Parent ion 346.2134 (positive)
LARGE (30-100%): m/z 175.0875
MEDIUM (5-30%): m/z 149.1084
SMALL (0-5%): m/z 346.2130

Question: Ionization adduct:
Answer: [M+H]+
Question: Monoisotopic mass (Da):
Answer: 345.2052
Question: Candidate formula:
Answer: C19H27N3O3
Question: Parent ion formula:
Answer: C19H28N3O3+
Question: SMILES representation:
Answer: O=C(NCC1CCC2(CCOCC2)O1)Nc1cnc2c(c1)CCCC2
Question: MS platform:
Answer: Bruker timsTOF Pro 2
Question: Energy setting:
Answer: 40 eV
Question: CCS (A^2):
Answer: 185.3
